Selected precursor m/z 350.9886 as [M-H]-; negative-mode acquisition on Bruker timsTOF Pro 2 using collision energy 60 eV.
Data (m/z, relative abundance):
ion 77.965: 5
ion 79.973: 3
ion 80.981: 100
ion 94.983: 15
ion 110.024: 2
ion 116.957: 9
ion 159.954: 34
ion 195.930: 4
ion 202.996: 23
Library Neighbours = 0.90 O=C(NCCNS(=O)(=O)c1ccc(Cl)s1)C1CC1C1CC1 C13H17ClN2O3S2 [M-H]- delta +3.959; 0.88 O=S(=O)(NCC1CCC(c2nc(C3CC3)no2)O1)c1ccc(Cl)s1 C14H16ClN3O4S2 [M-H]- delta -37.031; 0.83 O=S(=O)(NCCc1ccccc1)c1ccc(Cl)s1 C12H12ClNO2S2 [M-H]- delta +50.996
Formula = C11H13ClN2O5S2
Name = 1-[2-(5-chlorothiophene-2-sulfonamido)ethyl]-5-oxopyrrolidine-3-carboxylic acid
Smiles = O=C(O)C1CC(=O)N(CCNS(=O)(=O)c2ccc(Cl)s2)C1
